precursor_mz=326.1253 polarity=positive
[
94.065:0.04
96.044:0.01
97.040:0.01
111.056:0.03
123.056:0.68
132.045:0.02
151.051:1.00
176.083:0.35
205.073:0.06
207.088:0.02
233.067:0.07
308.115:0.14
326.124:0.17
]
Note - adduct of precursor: [M+H]+
Determine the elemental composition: C16H15N5O3
Annotate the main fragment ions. 308.115 C16H14N5O2+, 233.067 C10H9N4O3+, 205.073 C9H9N4O2+, 176.083 C9H10N3O+, 123.056 C6H7N2O+
Characteristic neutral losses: H2O (water) to 308.115
Suggested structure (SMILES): Cc1ccc(=O)n(Cc2nc(CC(=O)Nc3ccccc3)no2)n1
Instrument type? Bruker timsTOF Pro 2
Collision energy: 20 eV
Collision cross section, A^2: 175.7
